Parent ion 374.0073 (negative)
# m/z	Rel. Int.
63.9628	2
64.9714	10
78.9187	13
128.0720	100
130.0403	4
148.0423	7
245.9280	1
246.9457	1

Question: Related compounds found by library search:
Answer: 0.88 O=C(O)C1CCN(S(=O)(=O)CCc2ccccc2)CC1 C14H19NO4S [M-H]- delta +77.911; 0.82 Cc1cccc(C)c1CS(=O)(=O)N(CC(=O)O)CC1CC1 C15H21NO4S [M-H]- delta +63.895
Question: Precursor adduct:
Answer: [M-H]-
Question: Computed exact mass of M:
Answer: 375.0140
Question: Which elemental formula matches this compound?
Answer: C14H18BrNO4S
Question: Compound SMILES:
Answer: C(Cc1ccccc1Br)S(=O)(=O)N1CCC(C(=O)O)CC1
Question: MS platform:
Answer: Bruker timsTOF Pro 2
Question: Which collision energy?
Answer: 40 eV
Question: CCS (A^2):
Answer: 174.5
